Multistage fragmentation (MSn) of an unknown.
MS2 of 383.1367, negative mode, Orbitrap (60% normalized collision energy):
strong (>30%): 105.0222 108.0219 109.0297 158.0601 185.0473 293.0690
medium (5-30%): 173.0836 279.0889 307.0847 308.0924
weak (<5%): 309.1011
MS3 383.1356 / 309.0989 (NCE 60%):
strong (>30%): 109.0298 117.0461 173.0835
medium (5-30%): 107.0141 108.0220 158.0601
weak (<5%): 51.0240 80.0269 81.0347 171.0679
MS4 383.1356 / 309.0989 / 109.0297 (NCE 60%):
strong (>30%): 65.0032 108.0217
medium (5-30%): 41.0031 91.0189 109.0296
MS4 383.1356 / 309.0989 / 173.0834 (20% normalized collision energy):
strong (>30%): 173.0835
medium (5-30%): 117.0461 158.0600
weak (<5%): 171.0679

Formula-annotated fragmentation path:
C19H19N4O5-, minus C3H6O2 gives C16H13N4O3-
Adduct	[M+HCOO]-
Formula	C18H18N4O3
Smiles	CCOc1ccc(C(=O)Nc2cccc(-c3ncn[nH]3)c2)cc1OC
